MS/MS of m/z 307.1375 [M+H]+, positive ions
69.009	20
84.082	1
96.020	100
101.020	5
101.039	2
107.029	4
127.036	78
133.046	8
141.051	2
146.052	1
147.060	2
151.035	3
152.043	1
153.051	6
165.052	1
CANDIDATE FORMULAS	C14H21ClF2N2O (-2.7 ppm), C15H16F2N4O (+3.3 ppm), C12H23ClN4OS (+6.9 ppm), C11H23N4O2PS (+7.5 ppm); 33 CHNOPSFCl formulas within 10 ppm
FORMULA	C15H16F2N4O
SMILES	O=C(c1nc[nH]n1)N1CCC(Cc2ccc(F)c(F)c2)CC1
INSTRUMENT	Bruker timsTOF Pro 2
COLLISION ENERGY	60 eV
